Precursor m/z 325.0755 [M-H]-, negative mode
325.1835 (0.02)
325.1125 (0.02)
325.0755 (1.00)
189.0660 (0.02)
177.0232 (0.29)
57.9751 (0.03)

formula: C16H14N4O2S
fragments: 177.0232 C7H5N4S-
smiles: COc1ccc(CC(=O)Nc2nnc(-c3cccnc3)s2)cc1
name: EiM08-38386
instrument: Orbitrap ID-X
collision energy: NCE 20
